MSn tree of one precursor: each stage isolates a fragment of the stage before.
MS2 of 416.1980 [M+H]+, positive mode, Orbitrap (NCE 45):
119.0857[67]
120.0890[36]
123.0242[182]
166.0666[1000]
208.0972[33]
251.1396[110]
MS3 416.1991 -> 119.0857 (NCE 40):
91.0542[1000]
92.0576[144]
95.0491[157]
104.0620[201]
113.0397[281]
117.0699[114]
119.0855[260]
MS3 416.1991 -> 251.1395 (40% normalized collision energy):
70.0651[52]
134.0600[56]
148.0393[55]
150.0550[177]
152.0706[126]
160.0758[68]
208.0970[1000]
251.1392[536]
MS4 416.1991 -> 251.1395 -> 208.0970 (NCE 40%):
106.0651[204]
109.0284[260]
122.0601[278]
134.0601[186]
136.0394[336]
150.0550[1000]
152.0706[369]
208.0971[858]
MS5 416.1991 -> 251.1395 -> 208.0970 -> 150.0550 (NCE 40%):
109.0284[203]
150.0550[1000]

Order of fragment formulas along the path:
C22H27FN3O4+ -(C9H8FNO)-> C13H19N2O3+ -(C2H5N)-> C11H14NO3+ -(C3H6O)-> C8H8NO2+
{"formula": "C22H26FN3O4", "class": "Organoheterocyclic compounds > Diazinanes > Piperazines", "smiles": "O=C(NCCN1CCN(c2cccc3c2OCC(CO)O3)CC1)c1ccc(F)cc1", "name": "Flesinoxan"}
